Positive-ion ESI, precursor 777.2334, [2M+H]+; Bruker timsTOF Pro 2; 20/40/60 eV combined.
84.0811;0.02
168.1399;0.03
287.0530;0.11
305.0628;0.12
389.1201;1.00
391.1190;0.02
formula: C16H24N2O5S2
diagnostic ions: 84.0811 = tetrahydropyridinium (piperidine type)
groups: carboxylic acid; amide; sulfonamide; piperidine; thiophene
smiles: Cc1csc(C(=O)O)c1S(=O)(=O)NC1CCN(C(=O)C(C)(C)C)CC1
